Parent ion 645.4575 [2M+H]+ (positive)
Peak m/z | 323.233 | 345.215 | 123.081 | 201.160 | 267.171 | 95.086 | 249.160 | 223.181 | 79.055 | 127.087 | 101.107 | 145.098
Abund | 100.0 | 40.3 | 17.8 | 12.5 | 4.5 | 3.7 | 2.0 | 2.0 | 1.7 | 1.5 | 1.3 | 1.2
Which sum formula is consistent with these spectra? C18H30N2O3. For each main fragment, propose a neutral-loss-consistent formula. 323.233 C18H31N2O3+, 201.160 C10H21N2O2+, 123.081 C8H11O+. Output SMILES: CC(C)COC(=O)N1CCCN(C(=O)C2C3CCCCC32)CC1. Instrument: Bruker timsTOF Pro 2. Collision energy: 20/40/60 eV combined. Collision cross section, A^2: 252.7.
